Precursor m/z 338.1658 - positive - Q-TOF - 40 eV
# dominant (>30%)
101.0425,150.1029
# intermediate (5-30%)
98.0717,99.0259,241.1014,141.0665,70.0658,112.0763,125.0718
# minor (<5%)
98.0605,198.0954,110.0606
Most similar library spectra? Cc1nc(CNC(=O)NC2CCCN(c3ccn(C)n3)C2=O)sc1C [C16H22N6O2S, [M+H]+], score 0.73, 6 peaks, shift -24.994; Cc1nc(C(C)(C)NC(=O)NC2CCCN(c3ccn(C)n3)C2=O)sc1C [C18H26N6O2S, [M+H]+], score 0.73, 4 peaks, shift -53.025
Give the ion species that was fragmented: [M+H]+
Formulas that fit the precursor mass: C13H28N3O3PS (-1.1 ppm), C15H23N5O2S (+3.8 ppm), C12H27N5O2S2 (-6.2 ppm), C10H21F2N9S (-7.0 ppm); 37 CHNOPSFCl formulas within 10 ppm
Determine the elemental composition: C15H23N5O2S
Top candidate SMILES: O=C1C(NC(=O)NCC2CCSC2)CCCN1c1ccn(C)n1
